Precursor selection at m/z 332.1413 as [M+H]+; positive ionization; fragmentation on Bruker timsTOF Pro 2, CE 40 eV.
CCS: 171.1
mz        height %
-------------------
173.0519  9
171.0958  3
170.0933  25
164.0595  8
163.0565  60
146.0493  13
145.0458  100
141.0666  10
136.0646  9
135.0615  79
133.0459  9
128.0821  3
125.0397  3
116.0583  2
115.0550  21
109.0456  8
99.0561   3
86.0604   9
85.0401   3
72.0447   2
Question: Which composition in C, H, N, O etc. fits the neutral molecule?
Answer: C17H18FN3O3
Question: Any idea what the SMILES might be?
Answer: Cc1nnc(C2CN(C(=O)C3CC3c3ccccc3F)CCO2)o1
